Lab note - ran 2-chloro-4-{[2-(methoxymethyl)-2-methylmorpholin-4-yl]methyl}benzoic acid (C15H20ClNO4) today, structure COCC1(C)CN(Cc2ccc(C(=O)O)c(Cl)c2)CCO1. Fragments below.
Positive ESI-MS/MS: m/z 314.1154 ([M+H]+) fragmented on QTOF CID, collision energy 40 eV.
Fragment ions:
high, >30%: 141.011 [C7H6ClO+] / 169.006 [C8H6ClO2+] | mid, 5-30%: 242.059 [C11H13ClNO3+]
